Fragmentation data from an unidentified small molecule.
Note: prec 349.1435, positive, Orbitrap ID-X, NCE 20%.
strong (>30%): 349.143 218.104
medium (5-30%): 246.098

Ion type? [M+H]+
Write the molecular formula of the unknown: C15H20N6O2S
Best-matching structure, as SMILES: Cc1nnc2c(N3CCOC(C(=O)N4CCSCC4)C3)nccn12
